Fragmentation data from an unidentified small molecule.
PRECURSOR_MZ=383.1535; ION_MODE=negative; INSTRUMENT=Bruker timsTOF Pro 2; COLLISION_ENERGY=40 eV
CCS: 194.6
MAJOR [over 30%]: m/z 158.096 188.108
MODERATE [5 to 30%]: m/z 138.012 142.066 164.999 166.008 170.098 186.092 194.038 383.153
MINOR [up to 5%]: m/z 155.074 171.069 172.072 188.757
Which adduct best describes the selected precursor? [M-H]-. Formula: C22H25ClN2O2. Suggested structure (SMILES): CC(C(=O)NCc1ccc(Cl)cc1)N1CC2(CCOCC2)c2ccccc21.
